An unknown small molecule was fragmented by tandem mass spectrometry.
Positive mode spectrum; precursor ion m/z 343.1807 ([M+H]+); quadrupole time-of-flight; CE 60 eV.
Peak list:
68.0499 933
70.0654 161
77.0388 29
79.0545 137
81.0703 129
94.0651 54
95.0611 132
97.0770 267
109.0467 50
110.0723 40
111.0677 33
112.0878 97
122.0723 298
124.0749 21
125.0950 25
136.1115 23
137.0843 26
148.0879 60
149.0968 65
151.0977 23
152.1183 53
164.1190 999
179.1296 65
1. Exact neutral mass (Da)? 342.1726
2. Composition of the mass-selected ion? C15H27N4O3S+
3. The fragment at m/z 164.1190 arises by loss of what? C6H13NO3S
4. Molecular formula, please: C15H26N4O3S
5. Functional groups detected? sulfonamide
6. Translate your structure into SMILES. C1CCC(CS(=O)(=O)NC2CCCn3nc(C(C)C)nc32)OC1
